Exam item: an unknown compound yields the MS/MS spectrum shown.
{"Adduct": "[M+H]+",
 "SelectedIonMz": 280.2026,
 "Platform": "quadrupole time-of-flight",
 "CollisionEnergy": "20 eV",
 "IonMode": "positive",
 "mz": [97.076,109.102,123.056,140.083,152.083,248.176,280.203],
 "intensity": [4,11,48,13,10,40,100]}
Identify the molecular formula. C15H25N3O2. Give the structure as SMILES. COCCC1(CNC(=O)c2cc(C)nn2C)CCCC1.
